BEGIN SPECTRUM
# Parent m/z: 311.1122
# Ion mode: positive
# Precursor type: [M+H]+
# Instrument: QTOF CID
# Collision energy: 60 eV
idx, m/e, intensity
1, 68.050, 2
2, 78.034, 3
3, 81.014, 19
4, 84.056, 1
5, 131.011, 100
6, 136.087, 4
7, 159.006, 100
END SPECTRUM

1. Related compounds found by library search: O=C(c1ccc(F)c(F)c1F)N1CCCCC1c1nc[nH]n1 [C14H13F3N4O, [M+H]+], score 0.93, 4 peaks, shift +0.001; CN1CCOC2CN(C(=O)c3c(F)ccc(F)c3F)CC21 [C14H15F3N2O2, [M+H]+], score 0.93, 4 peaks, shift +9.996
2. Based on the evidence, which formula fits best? C14H13F3N4O
3. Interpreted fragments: 159.006 C7H2F3O+; 136.087 C7H10N3+; 131.011 C6H2F3+
4. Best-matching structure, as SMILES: Cc1nnc(CNC(=O)c2cc(F)c(F)cc2F)n1C1CC1
5. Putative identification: N-[(4-cyclopropyl-5-methyl-4H-1,2,4-triazol-3-yl)methyl]-2,4,5-trifluorobenzamide
